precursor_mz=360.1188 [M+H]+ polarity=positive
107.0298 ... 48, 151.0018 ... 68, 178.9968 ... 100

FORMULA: C18H18FN3O2S
RDBE: 11
SMILES: CCc1nc(C2CCCCN2C(=O)c2cc3cc(F)ccc3s2)no1
INSTRUMENT: Bruker timsTOF Pro 2
COLLISION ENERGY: 60 eV
CCS: 182.0
